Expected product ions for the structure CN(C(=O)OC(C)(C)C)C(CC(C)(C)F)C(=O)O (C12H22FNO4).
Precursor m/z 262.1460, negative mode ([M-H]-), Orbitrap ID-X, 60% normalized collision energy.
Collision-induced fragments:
**> 30 %** 96.081 [C6H10N-]; 73.065 [C4H9O-]; 57.034 [C3H5O-]
